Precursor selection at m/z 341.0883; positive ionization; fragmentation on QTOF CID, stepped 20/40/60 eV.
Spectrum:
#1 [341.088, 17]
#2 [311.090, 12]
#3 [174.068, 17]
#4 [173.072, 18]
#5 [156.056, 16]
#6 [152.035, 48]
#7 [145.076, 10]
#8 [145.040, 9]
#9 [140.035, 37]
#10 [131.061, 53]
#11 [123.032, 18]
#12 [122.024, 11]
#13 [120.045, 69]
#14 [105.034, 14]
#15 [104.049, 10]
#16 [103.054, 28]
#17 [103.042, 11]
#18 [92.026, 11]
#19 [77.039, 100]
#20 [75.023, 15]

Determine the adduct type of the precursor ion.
[M+H]+
Predicted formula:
C16H12N4O5
Assign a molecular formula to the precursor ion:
C16H13N4O5+
Which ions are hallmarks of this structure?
77.039 = phenyl
Contained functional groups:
amide; nitro; benzene ring
Putative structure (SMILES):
O=C(COc1ccc([N+](=O)[O-])cc1)Nc1nonc1-c1ccccc1
